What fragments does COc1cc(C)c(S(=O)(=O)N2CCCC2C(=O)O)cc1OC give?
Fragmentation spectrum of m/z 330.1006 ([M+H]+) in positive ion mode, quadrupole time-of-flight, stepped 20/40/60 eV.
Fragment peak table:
TALL (over 30%): 215.038, 151.076, 136.053. MEDIUM (5 to 30%): 284.095, 167.071, 153.090, 121.029, 108.057, 107.050, 79.054, 78.047, 70.066.
Ion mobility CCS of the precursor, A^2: 169.8
